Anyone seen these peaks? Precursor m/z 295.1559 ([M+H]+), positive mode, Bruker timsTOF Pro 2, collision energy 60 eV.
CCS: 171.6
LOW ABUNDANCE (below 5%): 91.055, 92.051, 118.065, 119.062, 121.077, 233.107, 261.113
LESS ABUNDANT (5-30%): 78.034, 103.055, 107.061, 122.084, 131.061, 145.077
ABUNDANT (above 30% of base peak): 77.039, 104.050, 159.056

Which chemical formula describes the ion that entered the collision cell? C17H19N4O+. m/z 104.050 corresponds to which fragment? C7H6N+. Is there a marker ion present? 77.039 = phenyl. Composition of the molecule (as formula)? C17H18N4O. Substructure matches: amide, aniline nitrogen, benzene ring, pyrazole. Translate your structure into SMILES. Cc1ccc2[nH]nc(C(=O)Nc3ccccc3N(C)C)c2c1.
